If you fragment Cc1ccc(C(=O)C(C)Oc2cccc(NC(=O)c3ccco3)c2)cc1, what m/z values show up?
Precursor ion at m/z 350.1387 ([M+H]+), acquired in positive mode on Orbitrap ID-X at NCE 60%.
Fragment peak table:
ABUNDANT [> 30 %]: 95.012 119.085. LESS ABUNDANT [5–30 %]: 91.054 98.096 117.070 119.049 237.115. LOW ABUNDANCE [≤ 5 %]: 81.057.
